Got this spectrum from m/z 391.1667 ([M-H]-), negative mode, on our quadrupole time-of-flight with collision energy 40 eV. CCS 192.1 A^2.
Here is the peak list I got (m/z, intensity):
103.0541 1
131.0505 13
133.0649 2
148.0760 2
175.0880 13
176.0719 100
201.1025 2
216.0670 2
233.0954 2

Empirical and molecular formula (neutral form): C23H24N2O4. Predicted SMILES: Cc1c(C(C)NC(=O)COc2cccc(N3CCCC3=O)c2)oc2ccccc12. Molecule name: N-[(1S)-1-(3-methyl-1-benzofuran-2-yl)ethyl]-2-[3-(2-oxopyrrolidin-1-yl)phenoxy]acetamide.
